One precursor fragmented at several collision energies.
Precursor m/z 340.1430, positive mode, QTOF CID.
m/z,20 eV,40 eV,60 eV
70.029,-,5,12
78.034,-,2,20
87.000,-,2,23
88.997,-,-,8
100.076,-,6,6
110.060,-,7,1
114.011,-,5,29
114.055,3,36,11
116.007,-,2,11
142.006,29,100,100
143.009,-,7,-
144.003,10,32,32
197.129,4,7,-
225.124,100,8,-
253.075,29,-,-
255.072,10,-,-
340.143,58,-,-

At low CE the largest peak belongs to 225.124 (C11H17N2O3+); by high CE, 142.006 (C6H5ClNO+) is largest.
1. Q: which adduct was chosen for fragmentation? [M+H]+
2. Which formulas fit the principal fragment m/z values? 253.075 C12H14ClN2O2+, 225.124 C11H17N2O3+, 142.006 C6H5ClNO+, 114.055 C5H8NO2+, 114.011 C5H5ClN+, 78.034 C5H4N+, 70.029 C3H4NO+
3. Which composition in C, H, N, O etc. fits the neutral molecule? C16H22ClN3O3
4. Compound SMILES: Cn1cc(Cl)cc1C(=O)N1CCCC(C(=O)N2CCOCC2)C1
5. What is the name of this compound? 4-[1-(4-chloro-1-methyl-1H-pyrrole-2-carbonyl)piperidine-3-carbonyl]morpholine
